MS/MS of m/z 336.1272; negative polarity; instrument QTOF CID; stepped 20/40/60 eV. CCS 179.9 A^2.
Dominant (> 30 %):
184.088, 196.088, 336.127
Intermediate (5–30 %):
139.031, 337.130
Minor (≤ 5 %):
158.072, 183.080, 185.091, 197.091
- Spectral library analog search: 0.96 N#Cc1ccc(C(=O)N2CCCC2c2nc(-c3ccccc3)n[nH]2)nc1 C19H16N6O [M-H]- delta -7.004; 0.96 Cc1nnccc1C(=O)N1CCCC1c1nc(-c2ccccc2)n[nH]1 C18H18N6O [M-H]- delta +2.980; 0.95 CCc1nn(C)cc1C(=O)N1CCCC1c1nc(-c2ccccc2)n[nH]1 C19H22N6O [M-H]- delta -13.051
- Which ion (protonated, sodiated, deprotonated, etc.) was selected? [M-H]-
- Which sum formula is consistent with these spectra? C18H16FN5O
- Formula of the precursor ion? C18H15FN5O-
- Note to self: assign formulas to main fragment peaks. 196.088 C12H10N3-; 184.088 C11H10N3-; 139.031 C6H4FN2O-
- Which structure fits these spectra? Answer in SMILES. O=C(c1cncc(F)c1)N1CCCC1c1nc(-c2ccccc2)n[nH]1
